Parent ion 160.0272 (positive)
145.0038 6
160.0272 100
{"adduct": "[M+H]+", "formula": "C5H6ClN3O", "precursor_ion": "C5H7ClN3O+", "smiles": "COc1cc(Cl)nnc1N", "instrument": "Orbitrap ID-X", "collision_energy": "NCE 20%"}
